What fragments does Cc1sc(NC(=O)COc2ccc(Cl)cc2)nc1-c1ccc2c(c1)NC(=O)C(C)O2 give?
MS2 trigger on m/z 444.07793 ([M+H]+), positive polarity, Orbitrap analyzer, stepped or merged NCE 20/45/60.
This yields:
# MAJOR, >30%
275.07178 288.07982 444.07772
# MODERATE, 5-30%
232.05330 242.09176 260.08453 274.07585 276.07957
